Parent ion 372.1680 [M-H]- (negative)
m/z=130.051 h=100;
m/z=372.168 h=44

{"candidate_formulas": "C18H23N5O4 (+0.7 ppm), C13H24ClN9O2 (+3.0 ppm), C18H26ClF2N3O (+5.4 ppm), C20H27ClF3N (-8.4 ppm); 64 CHNOPSFCl formulas within 10 ppm", "formula": "C18H23N5O4", "fragments": "130.051 C5H8NO3-", "smiles": "c1(C)c(CC(=O)N2CCOC(C(=O)O)C2)c(C)nn1-c1nc(C)cc(C)n1", "instrument": "Bruker timsTOF Pro 2", "collision_energy": "20 eV", "ccs": "201.9"}
